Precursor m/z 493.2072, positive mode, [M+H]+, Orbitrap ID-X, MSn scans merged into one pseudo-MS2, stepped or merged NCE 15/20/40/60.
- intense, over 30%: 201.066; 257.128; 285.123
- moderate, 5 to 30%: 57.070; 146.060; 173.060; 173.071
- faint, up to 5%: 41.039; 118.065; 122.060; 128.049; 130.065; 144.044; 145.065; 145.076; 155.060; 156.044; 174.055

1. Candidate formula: C26H28N4O6
2. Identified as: 6-(4-BUTOXYPHENYL)-2-{[3-(3,4,5-TRIMETHOXYPHENYL)-1,2,4-OXADIAZOL-5-YL]METHYL}-2,3-DIHYDROPYRIDAZIN-3-ONE
3. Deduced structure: CCCCOc1ccc(-c2ccc(=O)n(Cc3nc(-c4cc(OC)c(OC)c(OC)c4)no3)n2)cc1
